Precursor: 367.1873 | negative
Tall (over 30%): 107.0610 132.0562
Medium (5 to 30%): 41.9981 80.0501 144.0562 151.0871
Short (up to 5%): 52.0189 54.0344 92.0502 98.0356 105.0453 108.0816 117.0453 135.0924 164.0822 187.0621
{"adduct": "[M-H]-", "neutral_mass": "368.1961", "formula": "C19H24N6O2", "fragments": "187.0621 C9H7N4O-; 151.0871 C8H11N2O-; 144.0562 C8H6N3-; 135.0924 C8H11N2-; 132.0562 C7H6N3-; 107.0610 C6H7N2-; 41.9981 CNO-", "groups": "amide, pyridine, pyrazole", "smiles": "CCn1nc2c(c1C(=O)NCc1nnc3ccc(C)cn13)CC(C)OC2C", "instrument": "Orbitrap ID-X", "collision_energy": "60% (normalized)"}
